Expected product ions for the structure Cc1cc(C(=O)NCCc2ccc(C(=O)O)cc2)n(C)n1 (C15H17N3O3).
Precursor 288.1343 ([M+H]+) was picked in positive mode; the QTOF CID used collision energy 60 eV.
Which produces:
Tall (above 30% of base peak) | 77.0391 / 79.0544 / 81.0455 / 103.0547
Medium (5-30%) | 95.0611 / 96.0682 / 97.0773 / 102.0476 / 105.0705 / 109.0406 / 123.0565 / 131.0502
CCS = 166.7
